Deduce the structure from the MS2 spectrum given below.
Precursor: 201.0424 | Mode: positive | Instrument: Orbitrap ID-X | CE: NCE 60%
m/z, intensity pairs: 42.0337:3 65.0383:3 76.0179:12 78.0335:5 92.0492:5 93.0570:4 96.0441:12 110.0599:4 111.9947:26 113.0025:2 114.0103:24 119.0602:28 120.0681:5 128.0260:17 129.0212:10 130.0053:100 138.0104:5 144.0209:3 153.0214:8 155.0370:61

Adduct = [M+H]+
Formula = C8H9ClN2O2
Smiles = CN(CC(=O)O)c1ccc(Cl)cn1
